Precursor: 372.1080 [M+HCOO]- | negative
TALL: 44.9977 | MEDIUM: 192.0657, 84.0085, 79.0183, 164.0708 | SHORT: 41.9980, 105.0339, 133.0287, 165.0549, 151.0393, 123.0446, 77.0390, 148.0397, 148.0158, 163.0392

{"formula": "C18H17NO5", "precursor_ion": "C19H18NO7-", "fragments": "192.0657 C10H10NO3-, 164.0708 C9H10NO2-, 84.0085 C3H2NO2-, 79.0183 C5H3O-, 41.9980 CNO-", "smiles": "COc1cccc(C(=O)NCC(O)c2ccc(-c3ccco3)o2)c1", "instrument": "Orbitrap ID-X", "collision_energy": "60% (normalized)"}
